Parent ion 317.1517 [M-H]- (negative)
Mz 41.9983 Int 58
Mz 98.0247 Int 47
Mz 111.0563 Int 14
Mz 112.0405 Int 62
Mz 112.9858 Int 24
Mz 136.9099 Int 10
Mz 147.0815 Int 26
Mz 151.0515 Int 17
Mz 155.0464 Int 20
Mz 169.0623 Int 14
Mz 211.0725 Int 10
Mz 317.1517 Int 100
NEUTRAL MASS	318.1580
FORMULA	C17H22N2O4
FRAGMENTS	155.0464 C6H7N2O3-; 147.0815 C10H11O-; 112.0405 C5H6NO2-; 98.0247 C4H4NO2-; 41.9983 CNO-
DIAGNOSTIC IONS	41.9983 = cyanate
SMILES	CC(O)(CCc1ccccc1)CNC(=O)CN1C(=O)CCC1=O
INSTRUMENT	Orbitrap ID-X
COLLISION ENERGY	30% (normalized)
